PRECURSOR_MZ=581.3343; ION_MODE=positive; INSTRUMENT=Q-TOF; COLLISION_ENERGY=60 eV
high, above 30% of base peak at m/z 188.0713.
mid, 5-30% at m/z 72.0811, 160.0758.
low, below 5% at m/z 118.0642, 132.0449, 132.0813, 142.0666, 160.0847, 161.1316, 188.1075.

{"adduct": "[2M+H]+", "formula": "C16H22N2O3", "smiles": "COCc1ccccc1NC(=O)C1CC(=O)N(C(C)C)C1", "name": "N-[2-(methoxymethyl)phenyl]-5-oxo-1-(propan-2-yl)pyrrolidine-3-carboxamide"}
